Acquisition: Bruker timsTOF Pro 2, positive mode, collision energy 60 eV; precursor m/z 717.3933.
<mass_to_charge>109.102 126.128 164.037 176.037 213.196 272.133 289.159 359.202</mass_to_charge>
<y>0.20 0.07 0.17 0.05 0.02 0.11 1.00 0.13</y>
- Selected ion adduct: [2M+H]+
- Assigned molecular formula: C17H30N2O4S
- What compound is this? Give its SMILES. CCCC(=O)NCC1CCC(CNC(=O)C2CCCS2(=O)=O)CC1
